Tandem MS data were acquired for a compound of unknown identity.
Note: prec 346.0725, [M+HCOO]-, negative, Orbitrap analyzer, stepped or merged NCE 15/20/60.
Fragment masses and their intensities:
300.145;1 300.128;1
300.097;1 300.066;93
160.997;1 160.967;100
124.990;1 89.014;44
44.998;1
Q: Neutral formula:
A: C13H17Cl2N3O
Q: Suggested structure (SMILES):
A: O=C(Nc1cc(Cl)nc(Cl)c1)NC1CCCCCC1
